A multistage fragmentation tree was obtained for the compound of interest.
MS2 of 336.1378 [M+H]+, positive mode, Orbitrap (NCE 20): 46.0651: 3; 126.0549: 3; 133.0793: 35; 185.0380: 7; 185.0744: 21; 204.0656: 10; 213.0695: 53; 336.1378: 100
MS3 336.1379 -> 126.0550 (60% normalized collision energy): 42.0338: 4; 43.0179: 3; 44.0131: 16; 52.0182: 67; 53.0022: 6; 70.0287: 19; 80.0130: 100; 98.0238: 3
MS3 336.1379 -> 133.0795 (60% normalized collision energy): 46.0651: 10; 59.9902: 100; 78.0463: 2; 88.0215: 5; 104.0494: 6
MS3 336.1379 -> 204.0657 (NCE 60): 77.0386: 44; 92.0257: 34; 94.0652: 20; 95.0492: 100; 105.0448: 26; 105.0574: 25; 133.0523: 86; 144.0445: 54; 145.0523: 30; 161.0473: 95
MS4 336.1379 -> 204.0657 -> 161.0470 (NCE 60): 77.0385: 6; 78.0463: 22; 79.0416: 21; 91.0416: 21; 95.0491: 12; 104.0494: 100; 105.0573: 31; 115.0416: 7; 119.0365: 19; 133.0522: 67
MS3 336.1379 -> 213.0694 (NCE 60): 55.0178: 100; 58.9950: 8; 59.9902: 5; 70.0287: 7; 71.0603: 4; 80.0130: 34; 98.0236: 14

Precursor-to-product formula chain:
C16H22N3O3S+ -(C10H14N2OS)-> C6H8NO2+
C16H22N3O3S+ -(C11H9NO3)-> C5H13N2S+
C16H22N3O3S+ -(C5H12N2S)-> C11H10NO3+ -(C2H3O)-> C9H7NO2+
C16H22N3O3S+ -(C7H9NO)-> C9H13N2O2S+
Which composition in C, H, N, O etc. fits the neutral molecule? C16H21N3O3S
Annotated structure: CCN=C1SC(C(=O)Nc2ccccc2OC)CC(=O)N1CC
